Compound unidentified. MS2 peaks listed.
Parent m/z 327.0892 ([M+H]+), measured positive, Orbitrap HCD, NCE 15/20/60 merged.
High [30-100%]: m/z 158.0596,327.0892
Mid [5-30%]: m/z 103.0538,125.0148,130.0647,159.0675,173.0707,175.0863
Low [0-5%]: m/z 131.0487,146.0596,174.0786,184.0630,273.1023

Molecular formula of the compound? C18H15ClN2O2
Any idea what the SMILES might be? O=C(Cc1ccccc1Cl)NCc1cncc(-c2ccco2)c1
